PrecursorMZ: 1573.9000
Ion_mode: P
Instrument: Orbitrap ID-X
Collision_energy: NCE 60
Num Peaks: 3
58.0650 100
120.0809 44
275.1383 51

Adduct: [M+H]+
Formula: C77H120N16O19
Fragments: 275.1383 C15H19N2O3+, 120.0809 C8H10N+
Np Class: Amino acids and Peptides > Oligopeptides
Groups: amide, alcohol, benzene ring, pyrrolidine
Smiles: CCC(C)(NC(=O)C(CCC(N)=O)NC(=O)C1CC(O)CN1C(=O)C(C)(C)NC(=O)C(C)(C)NC(=O)C(CC(C)C)NC(=O)CNC(=O)C(NC(=O)C(C)(C)NC(=O)C(C)(C)NC(=O)C(C)(C)NC(=O)C(Cc1ccccc1)NC(C)=O)C(C)C)C(=O)N1CC(O)CC1C(=O)NC(C)(C)C(=O)NC(CO)Cc1ccccc1
Name: Emerimicin IV
Reported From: Emericellopsis minima
